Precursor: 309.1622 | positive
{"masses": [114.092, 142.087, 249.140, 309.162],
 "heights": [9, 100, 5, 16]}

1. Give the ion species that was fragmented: [M+H]+
2. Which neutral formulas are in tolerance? C14H26FO4P (-1.1 ppm), C15H26ClFO3 (-1.7 ppm), C16H21FN2O3 (+4.2 ppm), C10H22FN6O2P (+7.6 ppm), C13H23ClF2N4 (-9.8 ppm); 29 CHNOPSFCl formulas within 10 ppm
3. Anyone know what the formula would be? C16H21FN2O3
4. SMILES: COC(=O)C1CCCN1CCC(=O)Nc1ccc(C)c(F)c1
5. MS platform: Bruker timsTOF Pro 2
6. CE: 20 eV
7. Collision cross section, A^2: 176.8
